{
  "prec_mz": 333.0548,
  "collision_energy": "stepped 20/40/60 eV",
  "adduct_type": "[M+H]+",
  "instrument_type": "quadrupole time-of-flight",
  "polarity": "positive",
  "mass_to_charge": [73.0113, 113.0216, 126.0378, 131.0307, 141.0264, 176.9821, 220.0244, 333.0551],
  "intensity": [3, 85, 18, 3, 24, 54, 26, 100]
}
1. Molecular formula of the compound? C13H14F2N2O2S2
2. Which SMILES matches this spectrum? Cc1cnc(CCN(C)S(=O)(=O)c2ccc(F)c(F)c2)s1
